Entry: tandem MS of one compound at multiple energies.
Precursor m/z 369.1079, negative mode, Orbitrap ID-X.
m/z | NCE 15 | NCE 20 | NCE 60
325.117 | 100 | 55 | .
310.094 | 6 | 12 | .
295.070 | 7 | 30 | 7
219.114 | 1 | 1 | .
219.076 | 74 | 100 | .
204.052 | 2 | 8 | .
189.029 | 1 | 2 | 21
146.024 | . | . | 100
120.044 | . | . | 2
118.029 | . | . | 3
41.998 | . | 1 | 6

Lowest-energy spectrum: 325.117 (C18H17N2O4-) on top. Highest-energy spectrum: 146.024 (C8H4NO2-) on top.
adduct	[M-H]-
formula	C19H18N2O6
smiles	COc1ccc(OC)c2[nH]c(C(=O)NC(C(=O)O)c3ccc(O)cc3)cc12
